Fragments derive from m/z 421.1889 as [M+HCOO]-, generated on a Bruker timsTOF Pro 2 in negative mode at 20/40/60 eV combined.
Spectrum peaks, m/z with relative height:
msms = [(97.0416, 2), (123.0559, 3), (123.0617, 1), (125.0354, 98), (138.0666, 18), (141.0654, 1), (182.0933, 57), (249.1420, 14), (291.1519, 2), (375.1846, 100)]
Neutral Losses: CH2O2 (formic acid from the adduct) to 375.1846
Formula: C19H25FN4O3
Smiles: Cc1noc(C2CN(C(=O)NC(C)Cc3ccc(F)cc3C)CC(C)O2)n1
